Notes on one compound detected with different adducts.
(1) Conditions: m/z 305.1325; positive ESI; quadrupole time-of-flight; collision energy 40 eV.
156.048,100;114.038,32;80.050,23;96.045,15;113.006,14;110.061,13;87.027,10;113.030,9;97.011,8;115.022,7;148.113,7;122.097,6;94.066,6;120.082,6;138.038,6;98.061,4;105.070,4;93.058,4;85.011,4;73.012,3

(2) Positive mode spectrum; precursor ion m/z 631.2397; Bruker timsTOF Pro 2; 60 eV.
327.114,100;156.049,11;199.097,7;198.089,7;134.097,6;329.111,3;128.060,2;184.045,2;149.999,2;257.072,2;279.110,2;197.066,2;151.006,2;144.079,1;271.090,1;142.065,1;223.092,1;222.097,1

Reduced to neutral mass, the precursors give 304.1252 from 305.1325 as [M+H]+, 304.1252 from 631.2397 as [2M+Na]+.
Q: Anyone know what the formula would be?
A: C16H20N2O2S
Q: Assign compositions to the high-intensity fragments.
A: from the [2M+Na]+ precursor, 327.114 C16H20N2NaO2S+; 198.089 C11H13NNaO+; 156.049 C7H10NOS+; 134.097 C9H12N+
Q: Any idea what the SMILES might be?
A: c1cccc(N(CC)C(=O)C(C)SCc2cc(C)on2)c1
Q: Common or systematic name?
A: N-ethyl-2-{[(5-methyl-1,2-oxazol-3-yl)methyl]sulfanyl}-N-phenylpropanamide
